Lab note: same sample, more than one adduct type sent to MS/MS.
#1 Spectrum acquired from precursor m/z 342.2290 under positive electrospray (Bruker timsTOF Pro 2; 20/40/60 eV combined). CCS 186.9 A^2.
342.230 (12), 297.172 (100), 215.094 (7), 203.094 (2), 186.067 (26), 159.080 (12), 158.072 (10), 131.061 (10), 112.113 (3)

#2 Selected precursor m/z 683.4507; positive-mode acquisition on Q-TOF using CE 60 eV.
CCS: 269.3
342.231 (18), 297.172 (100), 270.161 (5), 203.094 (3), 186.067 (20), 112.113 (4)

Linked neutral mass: 341.2217 from 342.2290 as [M+H]+; 341.2217 from 683.4507 as [2M+H]+
Formula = C19H27N5O
Fragments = from the [2M+H]+ precursor, 342.231 C19H28N5O+; 297.172 C17H21N4O+; 186.067 C10H8N3O+; 112.113 C7H14N+
Smiles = CCC1(N(C)C)CCN(C(=O)Cc2ccc(-n3cnnc3)cc2)CC1
